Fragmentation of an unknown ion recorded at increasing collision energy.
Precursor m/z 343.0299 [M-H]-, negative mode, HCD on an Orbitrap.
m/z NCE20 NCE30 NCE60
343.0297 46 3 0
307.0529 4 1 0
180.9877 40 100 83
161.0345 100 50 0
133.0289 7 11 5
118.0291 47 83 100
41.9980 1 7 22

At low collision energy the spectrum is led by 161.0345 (C8H5N2O2-); at high energy, 118.0291 (C7H4NO-) takes over.
Which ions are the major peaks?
180.9877 C9H6ClS-; 161.0345 C8H5N2O2-; 118.0291 C7H4NO-; 41.9980 CNO-
Identify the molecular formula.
C17H13ClN2O2S
Candidate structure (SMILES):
Cc1ccc2c(Cl)c(C(=O)NN=Cc3cccc(O)c3)sc2c1
